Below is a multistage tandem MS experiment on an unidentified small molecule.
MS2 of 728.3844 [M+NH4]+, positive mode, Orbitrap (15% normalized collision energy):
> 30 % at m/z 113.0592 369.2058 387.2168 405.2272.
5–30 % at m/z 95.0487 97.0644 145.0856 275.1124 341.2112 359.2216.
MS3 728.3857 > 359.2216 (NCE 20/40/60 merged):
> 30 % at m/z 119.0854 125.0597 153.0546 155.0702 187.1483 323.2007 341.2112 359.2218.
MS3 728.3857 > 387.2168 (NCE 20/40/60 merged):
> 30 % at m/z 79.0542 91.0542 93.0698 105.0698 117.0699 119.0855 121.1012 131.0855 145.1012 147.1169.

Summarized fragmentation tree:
C36H58NO14+ -(C14H27NO10)-> C22H31O4+
C36H58NO14+ -(C13H27NO9)-> C23H31O5+
Formula: C36H54O14
Class: Steroids and steroid derivatives / Steroid lactones
Smiles: O(C1CCC2(C=O)C3CCC4(C)C(C5=CC(=O)OC5)CCC4(O)C3CCC2(O)C1)C1CC(OC)C(OC2OC(CO)C(O)C(O)C2O)C(C)O1
Name: Strophanthin K
